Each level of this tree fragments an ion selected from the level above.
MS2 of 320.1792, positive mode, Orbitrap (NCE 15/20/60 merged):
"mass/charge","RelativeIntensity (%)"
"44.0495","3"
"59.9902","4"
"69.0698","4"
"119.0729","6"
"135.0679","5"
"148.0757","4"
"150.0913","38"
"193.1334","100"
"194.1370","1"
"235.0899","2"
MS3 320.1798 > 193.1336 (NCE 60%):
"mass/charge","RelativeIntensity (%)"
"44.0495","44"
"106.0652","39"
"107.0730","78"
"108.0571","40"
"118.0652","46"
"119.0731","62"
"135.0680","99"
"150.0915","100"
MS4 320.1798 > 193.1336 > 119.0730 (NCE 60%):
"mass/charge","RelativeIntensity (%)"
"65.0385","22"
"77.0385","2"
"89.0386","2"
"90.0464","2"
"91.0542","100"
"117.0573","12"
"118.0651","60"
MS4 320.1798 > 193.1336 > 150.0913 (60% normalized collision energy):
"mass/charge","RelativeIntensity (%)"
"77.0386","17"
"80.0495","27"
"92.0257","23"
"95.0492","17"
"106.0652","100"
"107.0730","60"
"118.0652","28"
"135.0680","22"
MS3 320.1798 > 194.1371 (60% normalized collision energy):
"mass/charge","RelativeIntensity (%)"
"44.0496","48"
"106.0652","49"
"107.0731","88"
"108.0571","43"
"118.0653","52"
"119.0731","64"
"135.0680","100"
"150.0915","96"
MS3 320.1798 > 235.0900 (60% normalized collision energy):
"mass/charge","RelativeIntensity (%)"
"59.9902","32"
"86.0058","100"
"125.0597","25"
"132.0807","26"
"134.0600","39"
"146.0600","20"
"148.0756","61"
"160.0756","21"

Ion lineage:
C17H26N3OS+ -(C6H9NS)-> C11H17N2O+ -(C3H8NO)-> C8H9N+
C17H26N3OS+ -(C6H9NS)-> C11H17N2O+ -(C2H5N)-> C9H12NO+
C17H26N3OS+ -(C5H11N)-> C12H15N2OS+
Q: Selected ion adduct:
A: [M+H]+
Q: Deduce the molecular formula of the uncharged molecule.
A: C17H25N3OS
Q: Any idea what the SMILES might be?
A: COc1cccc(N2CCN(C(=S)NC3CCCC3)CC2)c1
Q: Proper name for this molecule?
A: N-cyclopentyl-4-(3-methoxyphenyl)piperazine-1-carbothioamide
